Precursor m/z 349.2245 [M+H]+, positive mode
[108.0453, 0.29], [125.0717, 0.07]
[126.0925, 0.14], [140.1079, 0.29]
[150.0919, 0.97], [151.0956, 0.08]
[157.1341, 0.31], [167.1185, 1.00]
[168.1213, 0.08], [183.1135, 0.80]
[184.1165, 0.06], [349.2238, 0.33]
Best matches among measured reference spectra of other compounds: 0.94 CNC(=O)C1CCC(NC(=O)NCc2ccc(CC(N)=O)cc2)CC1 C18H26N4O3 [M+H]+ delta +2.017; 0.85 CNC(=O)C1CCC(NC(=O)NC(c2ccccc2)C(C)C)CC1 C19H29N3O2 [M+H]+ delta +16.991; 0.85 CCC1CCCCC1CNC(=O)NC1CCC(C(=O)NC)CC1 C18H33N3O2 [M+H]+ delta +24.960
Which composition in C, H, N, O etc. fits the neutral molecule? C18H28N4O3
Parent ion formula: C18H29N4O3+
Assign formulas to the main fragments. 183.1135 C9H15N2O2+; 167.1185 C9H15N2O+; 157.1341 C8H17N2O+; 150.0919 C9H12NO+; 140.1079 C8H14NO+
2D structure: CCCOc1ccc(CNC(=O)NC2CCC(C(=O)NC)CC2)cn1
Which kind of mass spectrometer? Bruker timsTOF Pro 2
CE: 20 eV
